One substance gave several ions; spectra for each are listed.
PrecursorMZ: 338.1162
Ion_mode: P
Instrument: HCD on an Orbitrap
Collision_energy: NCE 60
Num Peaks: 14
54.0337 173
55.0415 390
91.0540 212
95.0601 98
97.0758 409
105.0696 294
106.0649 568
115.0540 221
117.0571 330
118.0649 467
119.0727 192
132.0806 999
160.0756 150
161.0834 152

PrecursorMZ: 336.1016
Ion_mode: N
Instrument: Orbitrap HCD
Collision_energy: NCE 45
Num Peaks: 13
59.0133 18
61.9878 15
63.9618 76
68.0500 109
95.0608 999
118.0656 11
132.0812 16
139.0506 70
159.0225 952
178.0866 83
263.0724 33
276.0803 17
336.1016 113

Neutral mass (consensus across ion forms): 337.1089 from 338.1162 as [M+H]+; 337.1089 from 336.1016 as [M-H]-
FORMULA	C15H19N3O4S
FRAGMENTS	from the [M+H]+ precursor, 132.0806 C9H10N+; 118.0649 C8H8N+; 117.0571 C8H7N+; 106.0649 C7H8N+; 97.0758 C5H9N2+
SMILES	c1cc(NS(=O)(=O)c2c(C)cnn2C)ccc1CCCC(=O)O
